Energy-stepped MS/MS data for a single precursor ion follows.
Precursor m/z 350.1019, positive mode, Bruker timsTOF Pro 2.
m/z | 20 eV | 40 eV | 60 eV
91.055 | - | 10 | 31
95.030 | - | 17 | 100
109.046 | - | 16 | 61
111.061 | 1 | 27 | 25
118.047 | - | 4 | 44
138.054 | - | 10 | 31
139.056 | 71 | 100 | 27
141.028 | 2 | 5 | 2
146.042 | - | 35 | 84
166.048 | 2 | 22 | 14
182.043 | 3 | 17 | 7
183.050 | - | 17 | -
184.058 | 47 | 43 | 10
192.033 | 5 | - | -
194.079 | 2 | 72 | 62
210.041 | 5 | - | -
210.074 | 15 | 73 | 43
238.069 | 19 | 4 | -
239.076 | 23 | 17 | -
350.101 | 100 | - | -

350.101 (C15H16F4NO4+) is most intense at low collision energy but is overtaken by 95.030 (C3H5F2O+) at high collision energy.
Q: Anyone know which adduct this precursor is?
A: [M+H]+
Q: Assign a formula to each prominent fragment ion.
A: 239.076 C9H12F3NO3+; 238.069 C9H11F3NO3+; 210.074 C8H11F3NO2+; 194.079 C8H11F3NO+; 184.058 C6H9F3NO2+; 183.050 C6H8F3NO2+; 182.043 C6H7F3NO2+; 166.048 C6H7F3NO+
Q: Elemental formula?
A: C15H15F4NO4
Q: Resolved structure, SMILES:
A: CC(Oc1cccc(F)c1)C(=O)N1CCC(C(=O)O)(C(F)(F)F)C1
